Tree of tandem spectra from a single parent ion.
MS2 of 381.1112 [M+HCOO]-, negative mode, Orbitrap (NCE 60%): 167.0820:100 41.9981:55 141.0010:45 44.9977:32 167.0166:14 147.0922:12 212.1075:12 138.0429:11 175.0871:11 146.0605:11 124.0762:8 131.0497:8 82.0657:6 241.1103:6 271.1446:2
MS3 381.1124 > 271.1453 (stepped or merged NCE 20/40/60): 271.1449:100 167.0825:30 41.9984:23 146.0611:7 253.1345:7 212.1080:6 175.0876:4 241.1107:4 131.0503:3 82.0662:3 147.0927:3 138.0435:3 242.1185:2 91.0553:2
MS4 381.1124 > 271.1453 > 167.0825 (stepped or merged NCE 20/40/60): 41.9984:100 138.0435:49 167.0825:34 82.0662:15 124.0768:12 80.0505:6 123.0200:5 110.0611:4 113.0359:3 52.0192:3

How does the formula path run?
C17H21N2O6S- -(CH2O4S)-> C16H19N2O2- -(C8H8)-> C8H11N2O2-
{"formula": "C16H20N2O4S", "smiles": "O=S1(=O)c2ccccc2CC1C(=O)NC1(C(=O)NC)CCCC1"}
